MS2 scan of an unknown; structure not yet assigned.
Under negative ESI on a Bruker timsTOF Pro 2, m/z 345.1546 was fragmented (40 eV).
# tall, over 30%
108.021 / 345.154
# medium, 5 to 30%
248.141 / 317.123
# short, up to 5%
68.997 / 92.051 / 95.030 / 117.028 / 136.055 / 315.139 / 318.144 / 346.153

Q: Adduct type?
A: [M-H]-
Q: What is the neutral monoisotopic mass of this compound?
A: 346.1617
Q: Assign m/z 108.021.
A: C4H2N3O-
Q: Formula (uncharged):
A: C15H21F3N4O2
Q: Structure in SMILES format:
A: O=C(Nc1cnn(CC(F)(F)F)c1)C1COCCN1CC1CCC1
Q: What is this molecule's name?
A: 4-(cyclobutylmethyl)-N-[1-(2,2,2-trifluoroethyl)-1H-pyrazol-4-yl]morpholine-3-carboxamide
